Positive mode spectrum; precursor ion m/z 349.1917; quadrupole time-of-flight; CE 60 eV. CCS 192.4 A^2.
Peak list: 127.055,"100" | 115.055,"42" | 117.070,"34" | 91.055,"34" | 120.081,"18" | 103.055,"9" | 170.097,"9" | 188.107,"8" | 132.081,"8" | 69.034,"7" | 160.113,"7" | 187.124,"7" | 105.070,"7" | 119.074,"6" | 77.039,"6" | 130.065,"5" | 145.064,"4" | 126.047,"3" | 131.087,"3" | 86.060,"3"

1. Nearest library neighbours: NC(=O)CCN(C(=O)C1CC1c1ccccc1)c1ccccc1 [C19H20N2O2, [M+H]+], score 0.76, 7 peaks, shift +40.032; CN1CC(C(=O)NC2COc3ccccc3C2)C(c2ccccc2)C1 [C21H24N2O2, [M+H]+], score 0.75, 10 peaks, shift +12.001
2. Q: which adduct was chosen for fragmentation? [M+H]+
3. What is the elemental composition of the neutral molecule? C22H24N2O2
4. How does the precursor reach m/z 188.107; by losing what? C10H11NO
5. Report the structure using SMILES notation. O=C(NC(CN1CCCC1=O)c1ccccc1)C1CC1c1ccccc1
6. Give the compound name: N-[2-(2-oxopyrrolidin-1-yl)-1-phenylethyl]-2-phenylcyclopropane-1-carboxamide
